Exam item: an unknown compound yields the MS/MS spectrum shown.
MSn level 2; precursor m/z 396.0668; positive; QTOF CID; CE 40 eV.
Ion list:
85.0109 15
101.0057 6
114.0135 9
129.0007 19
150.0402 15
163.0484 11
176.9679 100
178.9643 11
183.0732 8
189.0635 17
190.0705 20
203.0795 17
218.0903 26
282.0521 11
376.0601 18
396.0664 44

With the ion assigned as [M+H]+, the free molecule has mass 396.0668 - 1.0073 = 395.0595.
Within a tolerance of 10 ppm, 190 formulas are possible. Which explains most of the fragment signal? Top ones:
C15H12F2N5O4P +0.1 ppm, 100%
C14H14ClF4N5S +0.2 ppm, 100%
C16H12ClF2N5O3 -0.4 ppm, 100%
C14H16F3N3O3S2 +2.5 ppm, 100%
Fragment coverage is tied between C14H16F3N3O3S2 and C15H12F2N5O4P; the assignment is C14H16F3N3O3S2 (+2.5 ppm, RDBE 7).
Fragments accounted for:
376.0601 C14H16F2N3O3S2+, loss of hydrogen fluoride (FH)
218.0903 C9H11F3N3+, loss of C5H6O3S2
203.0795 C9H10F3N2+, loss of C5H7NO3S2
189.0635 C8H8F3N2+, loss of C6H9NO3S2
176.9679 C5H5O3S2+, loss of C9H12F3N3
129.0007 C5H5O2S+, loss of C9H12F3N3OS
85.0109 C4H5S+, loss of C10H12F3N3O3S
Structure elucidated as COc1ccsc1S(=O)(=O)NCC1CCc2nc(C(F)(F)F)cn2C1; its formula is C14H16F3N3O3S2.
